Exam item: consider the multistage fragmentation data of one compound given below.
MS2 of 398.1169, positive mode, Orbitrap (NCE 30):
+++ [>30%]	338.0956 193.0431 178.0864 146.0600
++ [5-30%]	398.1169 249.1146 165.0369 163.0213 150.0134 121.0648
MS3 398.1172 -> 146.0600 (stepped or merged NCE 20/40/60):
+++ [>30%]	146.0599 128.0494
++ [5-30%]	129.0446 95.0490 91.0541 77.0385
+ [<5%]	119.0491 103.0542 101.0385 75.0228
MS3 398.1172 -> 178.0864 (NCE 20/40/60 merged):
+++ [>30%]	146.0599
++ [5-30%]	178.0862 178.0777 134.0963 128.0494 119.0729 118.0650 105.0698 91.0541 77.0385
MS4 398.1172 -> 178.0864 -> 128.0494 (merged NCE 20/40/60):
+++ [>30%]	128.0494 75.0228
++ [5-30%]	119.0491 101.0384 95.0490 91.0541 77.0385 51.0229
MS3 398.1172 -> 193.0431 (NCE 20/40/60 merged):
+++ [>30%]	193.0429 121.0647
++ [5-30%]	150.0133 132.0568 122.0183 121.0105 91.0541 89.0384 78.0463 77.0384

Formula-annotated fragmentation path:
C20H20N3O4S+ -(C11H12N2O3S)-> C9H8NO+
C20H20N3O4S+ -(C10H8N2O2S)-> C10H12NO2+ -(CH6O2)-> C9H6N+
C20H20N3O4S+ -(C11H11NO3)-> C9H9N2OS+
Question: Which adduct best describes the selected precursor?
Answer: [M+H]+
Question: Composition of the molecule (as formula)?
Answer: C20H19N3O4S
Question: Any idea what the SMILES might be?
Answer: COC(=O)C(Cc1ccccc1)NC(=O)c1snnc1-c1ccc(OC)cc1
